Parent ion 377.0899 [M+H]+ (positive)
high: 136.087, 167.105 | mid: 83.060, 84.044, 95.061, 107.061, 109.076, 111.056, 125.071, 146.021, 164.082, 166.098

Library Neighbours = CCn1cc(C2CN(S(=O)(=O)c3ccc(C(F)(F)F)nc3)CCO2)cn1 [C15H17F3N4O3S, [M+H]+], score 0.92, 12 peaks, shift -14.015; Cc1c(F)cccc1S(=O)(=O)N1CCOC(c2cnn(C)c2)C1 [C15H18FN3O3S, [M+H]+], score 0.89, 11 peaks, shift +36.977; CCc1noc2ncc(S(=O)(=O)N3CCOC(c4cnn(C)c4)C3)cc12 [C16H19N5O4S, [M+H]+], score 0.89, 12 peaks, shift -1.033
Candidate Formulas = C14H21ClF3O4P (+2.2 ppm), C14H15F3N4O3S (+2.5 ppm), C14H10F2N8O3 (-4.7 ppm), C10H22Cl2N6O3S (-6.6 ppm); 164 CHNOPSFCl formulas within 10 ppm
Formula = C14H15F3N4O3S
Precursor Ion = C14H16F3N4O3S+
Rdbe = 8
Smiles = Cn1cc(C2CN(S(=O)(=O)c3ccc(C(F)(F)F)nc3)CCO2)cn1
Instrument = Bruker timsTOF Pro 2
Collision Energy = 40 eV
Ccs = 186.0
